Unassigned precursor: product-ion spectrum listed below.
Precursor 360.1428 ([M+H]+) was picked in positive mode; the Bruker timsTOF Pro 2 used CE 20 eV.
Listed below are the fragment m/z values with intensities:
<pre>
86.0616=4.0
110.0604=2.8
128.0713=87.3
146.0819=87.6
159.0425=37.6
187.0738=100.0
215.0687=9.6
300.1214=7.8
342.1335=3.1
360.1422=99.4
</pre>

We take [M+H]+, so the intact neutral weighs 360.1428 - 1.0073 = 359.1355 Da.
With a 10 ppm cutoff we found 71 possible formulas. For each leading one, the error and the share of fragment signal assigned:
C12H26NO9P +2.8 ppm, 98%
C17H20F3NO4 +3.0 ppm, 99%
C15H17N7O4 +3.7 ppm, 99%
C10H23FN5O6P -4.1 ppm, 98%
C11H22FN3O9 +4.2 ppm, 98%
Explained-intensity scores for C17H20F3NO4 and C15H17N7O4 are indistinguishable; the molecular formula is C17H20F3NO4 (+3.0 ppm, RDBE 7).
Fragment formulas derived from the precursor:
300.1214 C15H17F3NO2+, loss of acetic acid (C2H4O2)
215.0687 C11H10F3O+, loss of C6H11NO3
187.0738 C10H10F3+, loss of C7H11NO4
159.0425 C8H6F3+, loss of C9H15NO4
146.0819 C6H12NO3+, loss of C11H9F3O
128.0713 C6H10NO2+, loss of C11H11F3O2
86.0616 C4H8NO+, loss of C13H13F3O3
Each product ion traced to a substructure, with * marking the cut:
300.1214 *C1CN(C(=O)C(C)Cc2cccc(C(F)(F)F)c2)CCO1
215.0687 *C(=O)C(C)Cc1cccc(C(F)(F)F)c1
187.0738 *C(C)Cc1cccc(C(F)(F)F)c1
159.0425 *Cc1cccc(C(F)(F)F)c1
The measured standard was 2-(4-{2-methyl-3-[3-(trifluoromethyl)phenyl]propanoyl}morpholin-2-yl)acetic acid (C17H20F3NO4), SMILES CC(Cc1cccc(C(F)(F)F)c1)C(=O)N1CCOC(CC(=O)O)C1.
